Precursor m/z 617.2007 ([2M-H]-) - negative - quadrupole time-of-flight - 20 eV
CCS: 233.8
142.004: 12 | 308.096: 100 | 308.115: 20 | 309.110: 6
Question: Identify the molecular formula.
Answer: C15H19NO4S
